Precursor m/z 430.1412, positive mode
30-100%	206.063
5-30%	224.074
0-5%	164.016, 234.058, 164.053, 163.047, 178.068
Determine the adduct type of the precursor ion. [M+H]+
Which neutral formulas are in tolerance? C19H22F3N3O3S (+1.2 ppm), C22H24FN3OS2 (-1.3 ppm), C17H27F3NO4PS (-2.6 ppm), C11H26F2N3O10P (+3.6 ppm), C13H25Cl2F4N5O2 (+4.1 ppm); 103 CHNOPSFCl formulas within 5 ppm
From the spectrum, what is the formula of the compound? C19H22F3N3O3S
Peak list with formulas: 224.074 C11H14NO2S+; 206.063 C11H12NOS+; 164.016 C8H6NOS+
Which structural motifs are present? ester, amide, thiophene, pyrazole, trifluoromethyl
Give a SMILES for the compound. CCOC(=O)c1c(NC(=O)Cn2nc(C(F)(F)F)cc2C)sc2c1CCC(C)C2
Instrument: Orbitrap ID-X
Energy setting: NCE 60%
